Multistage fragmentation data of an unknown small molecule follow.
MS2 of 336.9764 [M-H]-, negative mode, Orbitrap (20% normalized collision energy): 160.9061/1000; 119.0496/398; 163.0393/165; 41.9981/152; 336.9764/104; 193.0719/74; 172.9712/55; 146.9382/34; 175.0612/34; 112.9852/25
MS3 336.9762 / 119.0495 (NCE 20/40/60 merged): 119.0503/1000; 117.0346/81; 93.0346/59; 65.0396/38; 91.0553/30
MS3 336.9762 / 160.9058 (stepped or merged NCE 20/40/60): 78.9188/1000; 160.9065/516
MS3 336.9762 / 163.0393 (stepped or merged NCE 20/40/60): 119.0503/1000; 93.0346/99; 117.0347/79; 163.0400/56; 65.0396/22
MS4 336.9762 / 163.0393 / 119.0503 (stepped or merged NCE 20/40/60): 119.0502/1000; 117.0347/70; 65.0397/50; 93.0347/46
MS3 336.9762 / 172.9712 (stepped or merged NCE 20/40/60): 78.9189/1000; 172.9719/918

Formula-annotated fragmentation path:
C12H10BrN4OS-, minus C8H8N4O gives C4H2BrS-
Neutral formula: C12H11BrN4OS
Title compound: 4-bromo-N-[1-(pyrazin-2-yl)azetidin-3-yl]thiophene-2-carboxamide
Can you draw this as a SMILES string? O=C(NC1CN(c2cnccn2)C1)c1cc(Br)cs1
